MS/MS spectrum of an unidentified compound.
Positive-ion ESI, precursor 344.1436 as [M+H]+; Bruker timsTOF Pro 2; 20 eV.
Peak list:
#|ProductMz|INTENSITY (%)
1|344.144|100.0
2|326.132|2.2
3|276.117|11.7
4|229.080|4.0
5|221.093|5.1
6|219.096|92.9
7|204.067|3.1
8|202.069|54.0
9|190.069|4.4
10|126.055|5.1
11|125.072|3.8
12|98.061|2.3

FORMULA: C18H21N3O2S
SMILES: Cc1sc(CCNC(=O)CNC(=O)C2CC2)nc1-c1ccccc1
NAME: 2-(cyclopropylformamido)-N-[2-(5-methyl-4-phenyl-1,3-thiazol-2-yl)ethyl]acetamide
